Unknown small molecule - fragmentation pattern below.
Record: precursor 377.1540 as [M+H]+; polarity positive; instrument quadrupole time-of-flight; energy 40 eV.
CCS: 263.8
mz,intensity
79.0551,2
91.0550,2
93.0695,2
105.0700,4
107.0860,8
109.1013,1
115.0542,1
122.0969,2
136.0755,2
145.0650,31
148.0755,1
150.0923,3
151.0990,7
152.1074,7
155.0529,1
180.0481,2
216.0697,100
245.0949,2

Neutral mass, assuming [M+H]+: 377.1540 - 1.0073 = 376.1467 Da.
Of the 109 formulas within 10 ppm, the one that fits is C19H24N2O4S (+2.8 ppm, RDBE 9).
Product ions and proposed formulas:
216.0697 C9H14NO3S+, loss of C10H11NO
152.1074 C9H14NO+, loss of C10H11NO3S
151.0990 C9H13NO+, loss of C10H12NO3S
145.0650 C10H9O+, loss of C9H16N2O3S
107.0860 C8H11+, loss of C11H14N2O4S
Cleaved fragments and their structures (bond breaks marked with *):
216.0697 *C(=O)N1CCCC2(CCS(=O)(=O)C2)C1
145.0650 *Cc1oc2ccccc2c1C
Formula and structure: C19H24N2O4S; Cc1c(CNC(=O)N2CCCC3(CCS(=O)(=O)C3)C2)oc2ccccc12
